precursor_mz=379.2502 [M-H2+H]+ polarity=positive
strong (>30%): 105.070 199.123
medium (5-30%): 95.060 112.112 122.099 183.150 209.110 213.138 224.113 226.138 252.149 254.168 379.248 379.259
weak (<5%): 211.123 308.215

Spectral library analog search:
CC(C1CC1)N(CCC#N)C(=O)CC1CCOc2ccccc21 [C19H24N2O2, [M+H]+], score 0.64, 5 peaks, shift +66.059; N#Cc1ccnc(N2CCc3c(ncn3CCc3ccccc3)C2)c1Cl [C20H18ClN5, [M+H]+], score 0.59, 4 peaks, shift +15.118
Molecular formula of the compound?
C23H32N4O
Major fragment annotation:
252.149 C16H18N3+, 213.138 C14H17N2+, 211.123 C14H15N2+, 199.123 C13H15N2+, 183.150 C10H19N2O+, 112.112 C7H14N+, 105.070 C8H9+, 95.060 C5H7N2+
Translate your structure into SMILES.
CC(C(=O)NC1CCCCC1)N1CCc2c(ncn2CCc2ccccc2)C1
Instrument:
Bruker timsTOF Pro 2
Energy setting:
40 eV
CCS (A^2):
191.5
